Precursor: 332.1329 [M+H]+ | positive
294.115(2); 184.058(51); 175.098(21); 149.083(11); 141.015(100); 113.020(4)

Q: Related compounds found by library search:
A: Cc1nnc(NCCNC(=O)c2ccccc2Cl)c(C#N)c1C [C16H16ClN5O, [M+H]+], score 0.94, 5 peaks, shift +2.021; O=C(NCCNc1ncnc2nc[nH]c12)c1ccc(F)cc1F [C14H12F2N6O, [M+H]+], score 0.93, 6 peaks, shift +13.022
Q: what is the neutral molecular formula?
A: C16H15F2N5O
Q: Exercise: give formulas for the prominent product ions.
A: 184.058 C9H8F2NO+; 141.015 C7H3F2O+; 113.020 C6H3F2+
Q: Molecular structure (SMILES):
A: c1cc(C(=O)NCCNc2nnc(C)c(C)c2C#N)c(F)cc1F
Q: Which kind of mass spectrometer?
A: Bruker timsTOF Pro 2
Q: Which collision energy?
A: 40 eV
Q: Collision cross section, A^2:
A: 178.2
